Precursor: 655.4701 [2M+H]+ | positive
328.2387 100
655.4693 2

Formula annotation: C20H29N3O. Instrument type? Bruker timsTOF Pro 2. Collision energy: 20 eV. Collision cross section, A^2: 254.0.
